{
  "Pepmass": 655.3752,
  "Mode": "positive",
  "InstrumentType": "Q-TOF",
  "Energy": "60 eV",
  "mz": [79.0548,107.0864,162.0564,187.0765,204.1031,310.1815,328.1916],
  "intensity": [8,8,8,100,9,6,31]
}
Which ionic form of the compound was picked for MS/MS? [2M+H]+
Theoretical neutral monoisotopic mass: 327.1834
Formula: C20H25NO3
Deduced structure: CC(C)c1ccc2occ(C(=O)N3CCC(O)C34CCCC4)c2c1
